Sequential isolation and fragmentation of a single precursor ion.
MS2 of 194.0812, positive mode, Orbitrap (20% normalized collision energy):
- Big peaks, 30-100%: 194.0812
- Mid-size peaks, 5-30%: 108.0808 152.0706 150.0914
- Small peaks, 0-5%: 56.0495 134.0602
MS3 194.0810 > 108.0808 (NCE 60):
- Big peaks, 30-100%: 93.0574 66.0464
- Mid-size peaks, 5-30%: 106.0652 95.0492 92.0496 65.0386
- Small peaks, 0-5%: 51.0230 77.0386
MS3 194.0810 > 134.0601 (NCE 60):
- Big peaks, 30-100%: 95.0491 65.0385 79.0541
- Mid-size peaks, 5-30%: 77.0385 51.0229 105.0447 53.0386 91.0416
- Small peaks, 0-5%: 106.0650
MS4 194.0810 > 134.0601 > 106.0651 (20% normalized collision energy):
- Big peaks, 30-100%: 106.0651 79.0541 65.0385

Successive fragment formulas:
C10H12NO3+ -(C3H2O3)-> C7H10N+
C10H12NO3+ -(C2H4O2)-> C8H8NO+ -(CO)-> C7H8N+
{"adduct": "[M+H]+", "formula": "C10H11NO3", "smiles": "CC(=O)N(C)c1ccc(C(=O)O)cc1"}
